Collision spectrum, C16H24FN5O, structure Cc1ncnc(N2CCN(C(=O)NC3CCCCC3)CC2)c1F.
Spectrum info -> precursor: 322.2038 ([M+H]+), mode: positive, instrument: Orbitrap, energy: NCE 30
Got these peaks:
Product m/z	INTENSITY
154.0772	26
175.0978	10
197.1195	100
209.0588	3
223.0988	3
322.2034	37
